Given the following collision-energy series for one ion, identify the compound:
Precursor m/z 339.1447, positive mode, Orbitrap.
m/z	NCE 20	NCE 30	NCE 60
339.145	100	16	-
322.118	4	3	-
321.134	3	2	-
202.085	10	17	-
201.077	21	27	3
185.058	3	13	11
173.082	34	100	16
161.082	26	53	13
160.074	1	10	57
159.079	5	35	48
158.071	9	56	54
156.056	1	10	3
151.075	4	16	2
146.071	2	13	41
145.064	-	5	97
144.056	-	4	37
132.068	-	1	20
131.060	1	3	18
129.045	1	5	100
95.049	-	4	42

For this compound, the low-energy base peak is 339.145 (C18H19N4O3+) and the high-energy base peak is 129.045 (C8H5N2+).
Which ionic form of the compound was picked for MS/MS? [M+H]+
Fragment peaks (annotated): 202.085 C10H10N4O+, 201.077 C10H9N4O+, 185.058 C10H7N3O+, 173.082 C9H9N4+, 161.082 C8H9N4+, 160.074 C8H8N4+, 159.079 C9H9N3+, 158.071 C9H8N3+
Q: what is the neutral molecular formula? C18H18N4O3
Which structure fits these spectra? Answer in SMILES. CCOc1ccccc1OCC(=O)NN=C1N=C(N)c2ccccc21
